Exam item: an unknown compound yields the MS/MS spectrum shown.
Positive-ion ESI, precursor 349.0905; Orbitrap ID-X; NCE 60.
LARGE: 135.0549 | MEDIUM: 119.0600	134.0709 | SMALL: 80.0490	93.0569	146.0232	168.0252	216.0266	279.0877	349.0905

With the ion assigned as [M+H]+, the free molecule has mass 349.0905 - 1.0073 = 348.0832.
Taking C16H11F3N4O2 from the 56 candidates at 5 ppm (-0.5 ppm error, RDBE 12).
Fragment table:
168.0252 C8H4F2NO+, loss of C8H8FN3O
134.0709 C7H8N3+, loss of C9H4F3NO2
119.0600 C7H7N2+, loss of C9H5F3N2O2
All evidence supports C16H11F3N4O2 with the connectivity Cc1ccc(-c2noc(-c3ccccc3NC(=O)C(F)(F)F)n2)cn1.
